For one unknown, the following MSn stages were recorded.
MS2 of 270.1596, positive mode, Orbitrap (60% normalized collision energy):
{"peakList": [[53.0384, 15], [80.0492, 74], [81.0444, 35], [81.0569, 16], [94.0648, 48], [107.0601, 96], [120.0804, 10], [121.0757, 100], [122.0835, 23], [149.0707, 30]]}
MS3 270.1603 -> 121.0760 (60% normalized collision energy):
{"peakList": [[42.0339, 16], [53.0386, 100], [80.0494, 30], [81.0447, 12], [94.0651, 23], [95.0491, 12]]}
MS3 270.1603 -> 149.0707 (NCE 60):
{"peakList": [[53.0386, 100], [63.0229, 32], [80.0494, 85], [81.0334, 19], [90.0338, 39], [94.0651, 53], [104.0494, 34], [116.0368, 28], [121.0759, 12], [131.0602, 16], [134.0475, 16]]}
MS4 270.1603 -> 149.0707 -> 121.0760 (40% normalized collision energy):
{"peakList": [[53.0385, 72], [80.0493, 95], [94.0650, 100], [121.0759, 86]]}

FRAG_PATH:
C16H20N3O+ -(C9H11NO)-> C7H9N2+
C16H20N3O+ -(C8H11N)-> C8H9N2O+ -(CO)-> C7H9N2+
Which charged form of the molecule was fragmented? [M+H]+. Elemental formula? C16H19N3O. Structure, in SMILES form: N(C(=O)C1CC1c1cncn1C)c1ccc(C)c(C)c1.
